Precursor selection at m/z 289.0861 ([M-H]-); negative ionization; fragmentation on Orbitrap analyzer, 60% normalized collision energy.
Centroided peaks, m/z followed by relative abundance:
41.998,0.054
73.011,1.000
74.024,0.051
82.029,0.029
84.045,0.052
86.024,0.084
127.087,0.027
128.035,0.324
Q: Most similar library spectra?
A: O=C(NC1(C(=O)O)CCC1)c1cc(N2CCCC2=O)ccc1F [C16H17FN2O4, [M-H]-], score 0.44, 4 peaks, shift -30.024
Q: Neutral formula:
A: C11H18N2O5S
Q: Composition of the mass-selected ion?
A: C11H17N2O5S-
Q: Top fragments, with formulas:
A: 86.024 C3H4NO2-; 73.011 C3H5S-; 41.998 CNO-
Q: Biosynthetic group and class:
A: Amino acids and Peptides; Small peptides; Dipeptides
Q: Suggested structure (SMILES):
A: C=CCSCC(NC(=O)CCC(N)C(=O)O)C(=O)O
Q: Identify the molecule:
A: gamma-Glutamyl-S-allylcysteine
